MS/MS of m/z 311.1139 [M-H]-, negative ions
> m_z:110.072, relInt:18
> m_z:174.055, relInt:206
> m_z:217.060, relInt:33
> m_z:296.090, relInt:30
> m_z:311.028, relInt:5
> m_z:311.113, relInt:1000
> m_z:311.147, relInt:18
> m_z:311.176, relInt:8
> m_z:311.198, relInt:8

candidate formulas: C16H16N4O3 (-3.4 ppm), C15H24Cl2F2 (-3.6 ppm), C9H21N4O6P (+4.2 ppm), C14H15F3N4O (+4.4 ppm); 21 CHNOPSFCl formulas within 5 ppm
formula: C16H16N4O3
groups: amide, methoxy, benzene ring, pyridine, imidazole
smiles: COc1ccc2c(=O)c(C(=O)NCCc3cnc[nH]3)c[nH]c2c1
instrument: Orbitrap ID-X
collision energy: NCE 20%
